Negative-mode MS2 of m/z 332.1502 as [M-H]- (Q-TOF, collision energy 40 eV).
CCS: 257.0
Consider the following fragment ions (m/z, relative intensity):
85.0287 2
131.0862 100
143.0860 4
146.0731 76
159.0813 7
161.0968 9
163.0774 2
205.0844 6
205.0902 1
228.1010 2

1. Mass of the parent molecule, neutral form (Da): 333.1576
2. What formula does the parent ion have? C18H22NO5-
3. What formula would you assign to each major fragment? 205.0844 C12H13O3-, 161.0968 C11H13O-, 159.0813 C11H11O-, 146.0731 C10H10O-, 143.0860 C11H11-, 131.0862 C10H11-
4. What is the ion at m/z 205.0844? C12H13O3-
5. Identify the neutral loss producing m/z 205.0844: C6H9NO2
6. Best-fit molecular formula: C18H23NO5
7. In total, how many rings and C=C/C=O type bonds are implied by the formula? 8
8. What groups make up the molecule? carboxylic acid, amide, methoxy, benzene ring, morpholine
9. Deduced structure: COc1cc(C2(C(=O)N3CCOC(CC(=O)O)C3)CC2)ccc1C
